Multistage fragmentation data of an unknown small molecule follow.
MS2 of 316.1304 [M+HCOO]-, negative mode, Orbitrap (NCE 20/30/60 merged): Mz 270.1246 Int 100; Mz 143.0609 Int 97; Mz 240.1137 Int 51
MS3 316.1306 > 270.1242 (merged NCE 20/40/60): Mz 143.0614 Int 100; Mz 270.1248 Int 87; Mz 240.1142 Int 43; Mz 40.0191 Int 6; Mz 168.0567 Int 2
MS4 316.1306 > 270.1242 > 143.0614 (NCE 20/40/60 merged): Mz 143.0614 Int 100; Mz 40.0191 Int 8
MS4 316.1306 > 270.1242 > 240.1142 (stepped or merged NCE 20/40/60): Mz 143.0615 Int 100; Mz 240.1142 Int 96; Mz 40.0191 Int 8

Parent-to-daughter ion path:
C16H18N3O4- -(CH2O2)-> C15H16N3O2- -(C6H9NO2)-> C9H7N2-
C16H18N3O4- -(CH2O2)-> C15H16N3O2- -(CH2O)-> C14H14N3O-
Predicted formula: C15H17N3O2. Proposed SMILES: CC1(CNC(=O)c2cnc(-c3ccccc3)[nH]2)COC1. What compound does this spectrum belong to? N-[(3-methyloxetan-3-yl)methyl]-2-phenyl-1H-imidazole-4-carboxamide.
